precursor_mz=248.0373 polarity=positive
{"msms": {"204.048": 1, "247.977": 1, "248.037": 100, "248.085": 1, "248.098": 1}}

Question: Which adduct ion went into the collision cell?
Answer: [M+H]+
Question: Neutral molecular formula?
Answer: C12H9NO3S
Question: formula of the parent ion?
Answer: C12H10NO3S+
Question: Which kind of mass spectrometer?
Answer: Orbitrap ID-X
Question: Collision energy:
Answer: NCE 20%
